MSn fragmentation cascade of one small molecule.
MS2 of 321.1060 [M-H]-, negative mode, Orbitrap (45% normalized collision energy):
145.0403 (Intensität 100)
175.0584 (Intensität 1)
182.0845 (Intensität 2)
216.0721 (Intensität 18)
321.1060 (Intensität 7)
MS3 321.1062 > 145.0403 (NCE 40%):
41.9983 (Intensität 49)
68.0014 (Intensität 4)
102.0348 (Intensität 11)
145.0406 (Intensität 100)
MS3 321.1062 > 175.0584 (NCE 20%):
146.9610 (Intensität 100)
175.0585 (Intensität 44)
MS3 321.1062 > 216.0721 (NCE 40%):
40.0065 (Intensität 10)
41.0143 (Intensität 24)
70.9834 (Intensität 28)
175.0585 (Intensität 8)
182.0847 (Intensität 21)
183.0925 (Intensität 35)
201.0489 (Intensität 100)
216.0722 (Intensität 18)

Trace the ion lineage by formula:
C19H17N2OS- -(C7H5O)-> C12H12N2S-
FORMULA: C19H18N2OS
SMILES: Cc1cc(C)c(-c2csc(NC(=O)c3ccccc3)n2)c(C)c1
NAME: INH6
